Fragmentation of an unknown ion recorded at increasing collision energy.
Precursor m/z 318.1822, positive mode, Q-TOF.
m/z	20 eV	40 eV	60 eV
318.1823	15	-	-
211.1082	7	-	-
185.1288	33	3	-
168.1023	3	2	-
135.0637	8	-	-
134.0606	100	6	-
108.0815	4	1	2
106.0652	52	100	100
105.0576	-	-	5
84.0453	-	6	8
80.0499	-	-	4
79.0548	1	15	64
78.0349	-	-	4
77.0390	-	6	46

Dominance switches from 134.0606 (C8H8NO+) to 106.0652 (C7H8N+) across the collision energy range.
adduct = [M+H]+
fragments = 185.1288 C9H17N2O2+, 134.0606 C8H8NO+, 106.0652 C7H8N+, 79.0548 C6H7+, 77.0390 C6H5+
formula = C17H23N3O3
smiles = O=C1CCC(NC(=O)c2[nH]ccc2C2CC2)C(C2CCCO2)N1
name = 3-cyclopropyl-N-[(2S,3S)-6-oxo-2-(oxolan-2-yl)piperidin-3-yl]-1H-pyrrole-2-carboxamide
